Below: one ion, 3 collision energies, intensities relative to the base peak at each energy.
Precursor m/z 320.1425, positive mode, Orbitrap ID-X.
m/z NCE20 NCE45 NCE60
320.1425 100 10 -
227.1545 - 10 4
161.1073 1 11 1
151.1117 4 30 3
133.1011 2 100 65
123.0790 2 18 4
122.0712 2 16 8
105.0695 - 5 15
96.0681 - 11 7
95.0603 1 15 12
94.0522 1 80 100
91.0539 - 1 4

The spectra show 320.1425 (C16H22N3O2S+) as the strongest signal at low energy, with 94.0522 (C5H6N2+) taking its place at high energy.
1. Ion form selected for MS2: [M+H]+
2. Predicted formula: C16H21N3O2S
3. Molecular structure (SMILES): Cc1cc(C)c(C)c(S(=O)(=O)N2CCc3nc[nH]c3C2)c1C
4. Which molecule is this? 5-(2,3,5,6-TETRAMETHYLBENZENESULFONYL)-1H,4H,5H,6H,7H-IMIDAZO[4,5-C]PYRIDINE
